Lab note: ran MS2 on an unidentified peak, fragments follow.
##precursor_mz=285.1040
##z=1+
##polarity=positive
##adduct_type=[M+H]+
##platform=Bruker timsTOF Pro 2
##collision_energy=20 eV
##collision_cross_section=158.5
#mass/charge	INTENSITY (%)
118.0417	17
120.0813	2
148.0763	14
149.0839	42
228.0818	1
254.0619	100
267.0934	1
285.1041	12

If [M+H]+ is correct, the neutral compound is 285.1040 - 1.0073 = 284.0967 Da.
formula_candidates=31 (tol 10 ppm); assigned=C16H13FN2O2; error=+2.2 ppm; rdbe=11
Taking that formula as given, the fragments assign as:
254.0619 C15H9FNO2+, loss of methylamine (CH5N)
149.0839 C9H11NO+, loss of C7H3FNO
118.0417 C8H6O+, loss of C8H8FN2O
Annotation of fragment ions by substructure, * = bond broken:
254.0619 *C(=O)c1ccc(COc2cccc(F)c2C#N)cc1
149.0839 *Cc1ccc(C(=O)NC)cc1
118.0417 *Cc1ccc(C(*)=O)cc1
Taken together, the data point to 4-[(2-cyano-3-fluorophenoxy)methyl]-N-methylbenzamide (C16H13FN2O2; CNC(=O)c1ccc(COc2cccc(F)c2C#N)cc1).
